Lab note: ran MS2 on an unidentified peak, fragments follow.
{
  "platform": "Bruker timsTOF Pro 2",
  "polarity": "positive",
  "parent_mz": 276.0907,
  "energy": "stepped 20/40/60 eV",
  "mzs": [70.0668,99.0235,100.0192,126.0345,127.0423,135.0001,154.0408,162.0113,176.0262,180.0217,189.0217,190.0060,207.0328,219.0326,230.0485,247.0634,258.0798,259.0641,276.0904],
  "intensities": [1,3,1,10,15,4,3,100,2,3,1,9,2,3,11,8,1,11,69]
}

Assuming [M+H]+, what neutral mass results? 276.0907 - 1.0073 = 275.0834 Da.
10 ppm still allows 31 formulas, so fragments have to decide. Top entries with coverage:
C9H11F2N5O3 +1.6 ppm, 88%
C14H14ClN3O +3.2 ppm, 99%
C13H14N3O2P +3.9 ppm, 99%
C6H18ClN5O3S +5.6 ppm, 94%
C12H10FN5O2 +5.7 ppm, 97%
The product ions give C14H14ClN3O and C13H14N3O2P the same support; formula: C14H14ClN3O (+3.2 ppm, RDBE 9).
Consistent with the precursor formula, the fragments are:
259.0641 C14H12ClN2O+, loss of ammonia (H3N)
247.0634 C13H12ClN2O+, loss of CH3N
230.0485 C12H9ClN3+, loss of C2H6O
219.0326 C11H8ClN2O+, loss of C3H7N
190.0060 C10H5ClNO+, loss of C4H10N2
162.0113 C9H5ClN+, loss of C5H10N2O
127.0423 C9H5N+, loss of C5H10ClN2O
126.0345 C9H4N+, loss of C5H11ClN2O
Rough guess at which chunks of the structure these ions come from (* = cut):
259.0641 *C1CCN(C(=O)c2ccc3ccc(Cl)cc3n2)C1
247.0634 *CCN(C*)C(=O)c1ccc2ccc(Cl)cc2n1
190.0060 *C(=O)c1ccc2ccc(Cl)cc2n1
162.0113 *c1ccc2ccc(Cl)cc2n1
Candidate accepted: NC1CCN(C(=O)c2ccc3ccc(Cl)cc3n2)C1, C14H14ClN3O.
